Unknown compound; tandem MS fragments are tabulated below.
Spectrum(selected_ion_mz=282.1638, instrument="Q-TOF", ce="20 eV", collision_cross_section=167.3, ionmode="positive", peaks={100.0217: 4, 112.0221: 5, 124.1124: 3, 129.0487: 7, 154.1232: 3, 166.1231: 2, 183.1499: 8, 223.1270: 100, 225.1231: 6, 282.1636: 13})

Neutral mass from [M+H]+: 282.1638 - 1.0073 = 281.1565 Da.
Got 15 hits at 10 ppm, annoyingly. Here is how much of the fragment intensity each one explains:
C14H23N3OS +1.2 ppm, 96%
C11H24FN3O2S -2.9 ppm, 90%
C12H25FNO3P +3.3 ppm, 82%
C11H21F2N3O3 +5.1 ppm, 82%
C7H20FN9S +6.7 ppm, 84%
Fragment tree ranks C14H23N3OS first (+1.2 ppm, RDBE 5).
Interpreting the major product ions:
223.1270 C12H19N2S+, loss of C2H5NO
183.1499 C10H19N2O+, loss of C4H5NS
129.0487 C5H9N2S+, loss of C9H15NO
112.0221 C5H6NS+, loss of C9H18N2O
100.0217 C4H6NS+, loss of C10H18N2O
Proposed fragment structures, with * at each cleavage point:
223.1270 *C(NCc1nc(C)cs1)C1CCCCC1
183.1499 *CNC(CC(N)=O)C1CCCCC1
129.0487 *NCc1nc(C)cs1
112.0221 *Cc1nc(C)cs1
Everything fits Cc1csc(CNC(CC(N)=O)C2CCCCC2)n1, a C14H23N3OS molecule.
Note: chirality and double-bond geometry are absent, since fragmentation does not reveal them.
